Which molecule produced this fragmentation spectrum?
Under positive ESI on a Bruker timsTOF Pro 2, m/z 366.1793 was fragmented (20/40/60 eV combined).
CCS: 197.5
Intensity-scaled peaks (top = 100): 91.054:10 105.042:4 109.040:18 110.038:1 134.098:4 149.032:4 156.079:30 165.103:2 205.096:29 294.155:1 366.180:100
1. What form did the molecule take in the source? [M+Na]+
2. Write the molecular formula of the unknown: C19H25N3O3
3. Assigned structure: Cc1nn(C(C)(C)C)cc1C(=O)N(Cc1ccccc1)C(C)C(=O)O
